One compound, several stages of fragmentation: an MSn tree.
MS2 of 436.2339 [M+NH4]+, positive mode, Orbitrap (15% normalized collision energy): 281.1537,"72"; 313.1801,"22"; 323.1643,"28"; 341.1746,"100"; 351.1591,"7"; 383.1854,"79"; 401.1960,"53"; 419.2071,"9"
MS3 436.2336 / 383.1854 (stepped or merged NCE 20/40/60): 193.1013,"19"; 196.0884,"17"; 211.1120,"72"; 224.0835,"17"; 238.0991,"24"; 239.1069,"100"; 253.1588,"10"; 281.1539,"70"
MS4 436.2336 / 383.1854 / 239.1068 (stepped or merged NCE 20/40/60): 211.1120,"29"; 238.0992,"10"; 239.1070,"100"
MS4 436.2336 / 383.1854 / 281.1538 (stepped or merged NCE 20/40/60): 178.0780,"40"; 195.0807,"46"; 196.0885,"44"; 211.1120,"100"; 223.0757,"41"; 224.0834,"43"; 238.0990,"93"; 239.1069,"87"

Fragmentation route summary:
C23H34NO7+, minus H7NO2 gives C23H27O5+, minus C7H12O3 gives C16H15O2+
C23H34NO7+, minus H7NO2 gives C23H27O5+, minus C4H6O3 gives C19H21O2+
{"formula": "C23H30O7", "class": "Lipids and lipid-like molecules > Prenol lipids > Diterpenoids", "smiles": "COC(=O)C1(C)CCC(=O)C2(C)c3c(O)cc(C(C)C)cc3C(O)C(OC(C)=O)C12"}
